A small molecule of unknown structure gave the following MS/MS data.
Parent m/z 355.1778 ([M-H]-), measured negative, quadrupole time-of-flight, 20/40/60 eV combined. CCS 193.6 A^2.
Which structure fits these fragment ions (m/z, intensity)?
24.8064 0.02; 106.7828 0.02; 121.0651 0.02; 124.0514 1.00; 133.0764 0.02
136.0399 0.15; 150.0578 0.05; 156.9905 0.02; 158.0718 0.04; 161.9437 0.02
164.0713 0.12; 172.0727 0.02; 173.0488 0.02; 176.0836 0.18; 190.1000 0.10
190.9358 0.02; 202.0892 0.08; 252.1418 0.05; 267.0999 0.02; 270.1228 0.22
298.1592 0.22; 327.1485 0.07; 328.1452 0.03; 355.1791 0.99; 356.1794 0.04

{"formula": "C19H24N4O3", "smiles": "CCOc1ccccc1C(=O)N1CCCC(n2ccc(C(=O)NC)n2)C1", "name": "1-[1-(2-ethoxybenzoyl)piperidin-3-yl]-N-methyl-1H-pyrazole-3-carboxamide"}
